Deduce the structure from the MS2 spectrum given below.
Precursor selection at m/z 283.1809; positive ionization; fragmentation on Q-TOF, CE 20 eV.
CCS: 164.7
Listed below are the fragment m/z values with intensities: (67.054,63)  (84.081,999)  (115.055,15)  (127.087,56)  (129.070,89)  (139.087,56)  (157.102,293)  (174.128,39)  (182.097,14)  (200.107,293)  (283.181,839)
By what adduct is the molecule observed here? [M+H-H2O]+. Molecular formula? C18H24N2O2. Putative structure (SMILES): O=C(NCC(O)C1CC1)NCC1CC12CCc1ccccc12.
